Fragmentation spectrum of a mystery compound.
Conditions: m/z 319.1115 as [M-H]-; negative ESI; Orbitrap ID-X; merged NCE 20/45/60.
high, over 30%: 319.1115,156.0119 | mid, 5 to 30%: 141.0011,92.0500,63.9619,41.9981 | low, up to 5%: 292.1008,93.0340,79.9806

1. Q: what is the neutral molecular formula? C16H20N2O3S
2. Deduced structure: Cc1c(C2CCCCC2)noc1NS(=O)(=O)c1ccccc1
